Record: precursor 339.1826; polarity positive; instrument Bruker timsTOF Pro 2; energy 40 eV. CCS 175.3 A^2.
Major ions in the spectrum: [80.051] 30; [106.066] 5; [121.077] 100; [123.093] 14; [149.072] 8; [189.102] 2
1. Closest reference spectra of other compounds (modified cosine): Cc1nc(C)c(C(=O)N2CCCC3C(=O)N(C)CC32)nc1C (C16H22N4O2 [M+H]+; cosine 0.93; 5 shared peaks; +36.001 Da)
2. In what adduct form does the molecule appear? [M+H]+
3. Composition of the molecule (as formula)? C19H22N4O2
4. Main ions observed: 123.093 C7H11N2+; 121.077 C7H9N2+; 80.051 C5H6N+
5. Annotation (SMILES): CN(C(=O)c1nc(C)c(C)nc1C)C1CCN(c2ccccc2)C1=O
